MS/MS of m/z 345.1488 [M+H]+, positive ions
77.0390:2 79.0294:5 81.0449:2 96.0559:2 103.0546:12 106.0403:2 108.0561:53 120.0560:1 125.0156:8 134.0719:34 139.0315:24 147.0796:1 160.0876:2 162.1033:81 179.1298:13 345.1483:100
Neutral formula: C18H21ClN4O. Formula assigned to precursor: C18H22ClN4O+. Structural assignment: O=C(CCc1ccccc1Cl)NC1CCN(c2ncccn2)CC1. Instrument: Bruker timsTOF Pro 2. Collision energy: stepped 20/40/60 eV. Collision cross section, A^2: 172.3.
